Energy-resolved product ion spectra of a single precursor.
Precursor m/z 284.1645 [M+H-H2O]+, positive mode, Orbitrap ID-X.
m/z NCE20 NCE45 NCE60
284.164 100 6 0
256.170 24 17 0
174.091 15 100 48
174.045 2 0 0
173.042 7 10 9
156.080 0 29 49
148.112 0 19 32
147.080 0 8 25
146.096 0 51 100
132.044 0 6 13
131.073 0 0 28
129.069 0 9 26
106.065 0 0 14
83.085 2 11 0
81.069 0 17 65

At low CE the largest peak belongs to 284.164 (C18H22NO2+); by high CE, 146.096 (C10H12N+) is largest.
fragments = 256.170 C17H22NO+; 174.091 C11H12NO+; 156.080 C11H10N+; 148.112 C10H14N+; 146.096 C10H12N+; 132.044 C8H6NO+; 131.073 C9H9N+; 129.069 C10H9+
formula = C18H23NO3
smiles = O=C(O)C1CCCCC1C(=O)Nc1cccc2c1CCCC2
